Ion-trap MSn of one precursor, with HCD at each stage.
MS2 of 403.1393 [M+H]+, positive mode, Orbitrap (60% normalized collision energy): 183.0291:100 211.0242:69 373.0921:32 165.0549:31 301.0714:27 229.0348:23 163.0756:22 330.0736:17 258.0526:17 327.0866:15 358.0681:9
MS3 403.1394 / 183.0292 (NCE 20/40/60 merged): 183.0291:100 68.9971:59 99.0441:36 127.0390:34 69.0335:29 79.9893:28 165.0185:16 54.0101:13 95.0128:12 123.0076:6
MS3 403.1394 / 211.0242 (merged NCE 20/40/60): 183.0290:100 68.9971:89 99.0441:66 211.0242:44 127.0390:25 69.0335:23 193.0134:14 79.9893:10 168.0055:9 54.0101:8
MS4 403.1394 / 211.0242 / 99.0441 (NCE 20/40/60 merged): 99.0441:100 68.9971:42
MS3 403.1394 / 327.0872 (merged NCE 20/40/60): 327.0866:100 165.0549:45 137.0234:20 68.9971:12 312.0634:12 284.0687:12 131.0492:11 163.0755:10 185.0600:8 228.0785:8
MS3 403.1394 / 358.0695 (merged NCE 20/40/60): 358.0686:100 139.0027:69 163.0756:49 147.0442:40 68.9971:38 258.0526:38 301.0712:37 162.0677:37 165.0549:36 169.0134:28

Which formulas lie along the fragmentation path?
C21H23O8+, minus C3H8O2 gives C18H15O6+
C21H23O8+, minus C3H9 gives C18H14O8+
{"formula": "C21H22O8", "class": "O-methylated flavonoids", "smiles": "COc1ccc(-c2cc(=O)c3c(OC)c(OC)c(OC)c(OC)c3o2)cc1OC", "name": "Nobiletin"}
